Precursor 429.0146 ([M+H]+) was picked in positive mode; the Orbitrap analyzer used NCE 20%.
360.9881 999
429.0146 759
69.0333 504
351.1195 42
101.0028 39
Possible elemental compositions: C17H12Cl2F2N4OS (-0.9 ppm), C12H12Cl2F6N4S (+2.2 ppm), C16H10ClF5O6 (-3.0 ppm), C15H11ClFN4O6P (-3.6 ppm); 167 CHNOPSFCl formulas within 5 ppm
What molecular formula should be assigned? C17H12Cl2F2N4OS
Peak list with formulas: 360.9881 C13H9Cl2F2N4S+; 69.0333 C4H5O+
What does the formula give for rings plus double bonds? 12
What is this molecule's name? BMS-3
Q: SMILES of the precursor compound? c1(Cl)cccc(Cl)c1-n1nc(C(F)F)cc1-c1cnc(NC(=O)C2CC2)s1
